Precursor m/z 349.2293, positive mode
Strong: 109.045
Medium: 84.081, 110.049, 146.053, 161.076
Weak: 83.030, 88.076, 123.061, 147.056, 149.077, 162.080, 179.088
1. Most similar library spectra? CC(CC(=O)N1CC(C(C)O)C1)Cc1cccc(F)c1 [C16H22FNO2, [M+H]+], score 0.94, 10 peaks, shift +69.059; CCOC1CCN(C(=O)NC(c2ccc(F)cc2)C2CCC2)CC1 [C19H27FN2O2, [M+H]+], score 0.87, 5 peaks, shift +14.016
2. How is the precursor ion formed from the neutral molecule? [M+H]+
3. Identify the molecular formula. C20H29FN2O2
4. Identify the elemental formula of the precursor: C20H30FN2O2+
5. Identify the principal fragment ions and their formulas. 146.053 C10H7F+, 109.045 C7H6F+, 84.081 C5H10N+
6. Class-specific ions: 109.045 = fluorobenzyl; 84.081 = tetrahydropyridinium (piperidine type)
7. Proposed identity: 4-(3-fluorophenyl)-3-methyl-1-[4-(morpholin-4-yl)piperidin-1-yl]butan-1-one
8. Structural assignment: CC(CC(=O)N1CCC(N2CCOCC2)CC1)Cc1cccc(F)c1
9. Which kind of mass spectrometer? Bruker timsTOF Pro 2
10. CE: 60 eV
11. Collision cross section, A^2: 176.6
